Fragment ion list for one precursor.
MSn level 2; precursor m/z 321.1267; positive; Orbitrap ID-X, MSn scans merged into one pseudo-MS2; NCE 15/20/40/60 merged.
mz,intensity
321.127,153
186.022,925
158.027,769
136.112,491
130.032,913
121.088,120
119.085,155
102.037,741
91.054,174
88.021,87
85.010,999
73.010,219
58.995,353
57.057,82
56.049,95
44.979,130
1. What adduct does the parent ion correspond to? [M+H]+
2. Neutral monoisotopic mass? 320.1195
3. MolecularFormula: C16H20N2O3S
4. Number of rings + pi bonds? 8
5. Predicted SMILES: Cc1cc(C)c(NC(=O)CN2C(=O)CSC(C)C2=O)c(C)c1
